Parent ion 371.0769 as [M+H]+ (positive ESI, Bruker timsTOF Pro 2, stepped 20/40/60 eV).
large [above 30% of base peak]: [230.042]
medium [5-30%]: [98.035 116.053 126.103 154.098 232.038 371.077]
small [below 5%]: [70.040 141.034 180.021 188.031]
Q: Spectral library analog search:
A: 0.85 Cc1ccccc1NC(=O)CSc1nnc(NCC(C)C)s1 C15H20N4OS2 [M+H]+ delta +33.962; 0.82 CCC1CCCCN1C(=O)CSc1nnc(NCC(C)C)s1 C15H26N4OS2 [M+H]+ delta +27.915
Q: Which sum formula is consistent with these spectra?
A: C15H19ClN4OS2
Q: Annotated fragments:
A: 230.042 C8H12N3OS2+; 188.031 C6H10N3S2+; 180.021 C9H7ClNO+
Q: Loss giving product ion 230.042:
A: C7H8ClN
Q: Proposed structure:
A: Cc1ccc(NC(=O)CSc2nnc(NCC(C)C)s2)c(Cl)c1
